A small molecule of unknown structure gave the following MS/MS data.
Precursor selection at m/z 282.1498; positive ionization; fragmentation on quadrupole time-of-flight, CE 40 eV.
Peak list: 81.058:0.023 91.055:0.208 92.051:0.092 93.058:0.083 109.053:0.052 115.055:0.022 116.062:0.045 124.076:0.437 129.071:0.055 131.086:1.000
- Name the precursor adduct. [M+H]+
- Determine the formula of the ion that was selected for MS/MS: C18H20NO2+
- Interpreted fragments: 131.086 C10H11+, 124.076 C7H10NO+, 91.055 C7H7+
- The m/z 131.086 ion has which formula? C10H11+
- Provide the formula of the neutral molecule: C18H19NO2
- Functional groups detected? amide; methoxy; benzene ring
- Connectivity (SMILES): COc1cccc(NC(=O)C2CCCc3ccccc32)c1
- Molecule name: N-(3-methoxyphenyl)-1,2,3,4-tetrahydronaphthalene-1-carboxamide
